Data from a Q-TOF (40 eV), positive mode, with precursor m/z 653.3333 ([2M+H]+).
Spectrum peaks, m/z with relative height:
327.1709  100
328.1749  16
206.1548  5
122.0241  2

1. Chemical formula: C19H22N2O3
2. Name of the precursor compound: 5-{4-[(4-methoxyphenyl)methyl]piperidine-1-carbonyl}pyridin-2-ol
3. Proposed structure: c1cc(O)ncc1C(=O)N1CCC(Cc2ccc(OC)cc2)CC1
